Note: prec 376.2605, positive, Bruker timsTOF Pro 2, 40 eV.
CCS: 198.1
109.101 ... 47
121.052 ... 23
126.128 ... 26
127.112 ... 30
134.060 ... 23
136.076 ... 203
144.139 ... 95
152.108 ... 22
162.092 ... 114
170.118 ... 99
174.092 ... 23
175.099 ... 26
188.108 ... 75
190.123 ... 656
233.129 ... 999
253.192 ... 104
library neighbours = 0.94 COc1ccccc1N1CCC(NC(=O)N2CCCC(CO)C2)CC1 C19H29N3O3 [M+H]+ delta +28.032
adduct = [M+H]+
formula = C21H33N3O3
precursor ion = C21H34N3O3+
smiles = CCCC1(CO)CCN(C(=O)NC2CCN(c3ccccc3OC)CC2)C1
name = 3-(hydroxymethyl)-N-[1-(2-methoxyphenyl)piperidin-4-yl]-3-propylpyrrolidine-1-carboxamide
